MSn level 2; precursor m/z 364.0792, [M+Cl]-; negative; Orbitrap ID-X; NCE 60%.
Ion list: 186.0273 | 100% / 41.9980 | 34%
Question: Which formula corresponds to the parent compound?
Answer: C13H14F3N5O2
Question: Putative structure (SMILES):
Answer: C1CN(C(=O)NCc2nnc3cc(C(F)(F)F)ccn23)CCO1
